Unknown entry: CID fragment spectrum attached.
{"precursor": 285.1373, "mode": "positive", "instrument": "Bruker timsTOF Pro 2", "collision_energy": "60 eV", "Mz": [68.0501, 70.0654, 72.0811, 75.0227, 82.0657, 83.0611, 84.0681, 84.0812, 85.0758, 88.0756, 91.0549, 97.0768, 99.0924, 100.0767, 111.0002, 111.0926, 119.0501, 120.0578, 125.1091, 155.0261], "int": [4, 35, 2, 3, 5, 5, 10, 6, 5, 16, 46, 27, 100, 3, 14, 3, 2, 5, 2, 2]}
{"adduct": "[M+H]+", "neutral_mass": "284.1292", "precursor_ion": "C14H22ClN2O2+", "fragments": "111.0002 C6H4Cl+; 99.0924 C5H11N2+; 97.0768 C5H9N2+; 91.0549 C7H7+; 88.0756 C4H10NO+; 84.0812 C5H10N+; 84.0681 C4H8N2+; 70.0654 C4H8N+", "formula": "C14H21ClN2O2", "rdbe": "5", "groups": "alcohol; tertiary amine; benzene ring; piperazine; aryl chloride", "name": "2-{4-[2-(4-chlorophenoxy)ethyl]piperazin-1-yl}ethan-1-ol", "smiles": "OCCN1CCN(CCOc2ccc(Cl)cc2)CC1"}
